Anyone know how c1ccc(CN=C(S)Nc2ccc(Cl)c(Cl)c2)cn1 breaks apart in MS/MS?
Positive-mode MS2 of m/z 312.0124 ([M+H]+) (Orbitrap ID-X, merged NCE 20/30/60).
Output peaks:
+++ >30%	93.0570 [C6H7N+] 151.0323 [C7H7N2S+] 312.0123 [C13H12Cl2N3S+]
++ 5-30%	109.0759 126.0371 92.0492 [C6H6N+]
+ <5%	80.0491 [C5H6N+]
